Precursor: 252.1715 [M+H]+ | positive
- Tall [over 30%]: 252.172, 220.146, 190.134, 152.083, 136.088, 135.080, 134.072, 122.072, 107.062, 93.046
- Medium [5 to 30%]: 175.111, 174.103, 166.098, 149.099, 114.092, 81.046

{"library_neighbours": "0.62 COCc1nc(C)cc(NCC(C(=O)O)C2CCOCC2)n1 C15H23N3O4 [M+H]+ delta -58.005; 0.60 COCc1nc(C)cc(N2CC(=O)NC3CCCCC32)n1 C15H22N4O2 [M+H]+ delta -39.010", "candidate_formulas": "C11H26NO3P (-3.2 ppm), C13H21N3O2 (+3.4 ppm), C12H26ClNO2 (-3.9 ppm); 5 CHNOPSFCl formulas within 10 ppm", "formula": "C13H21N3O2", "fragments": "220.146 C12H18N3O+; 190.134 C11H16N3+; 152.083 C7H10N3O+; 136.088 C7H10N3+; 134.072 C7H8N3+; 122.072 C6H8N3+; 107.062 C6H7N2+; 93.046 C5H5N2+", "smiles": "COCc1nc(C)cc(NCCC2CCOC2)n1", "name": "2-(methoxymethyl)-6-methyl-N-[2-(oxolan-3-yl)ethyl]pyrimidin-4-amine", "instrument": "Bruker timsTOF Pro 2", "collision_energy": "40 eV", "ccs": "162.0"}
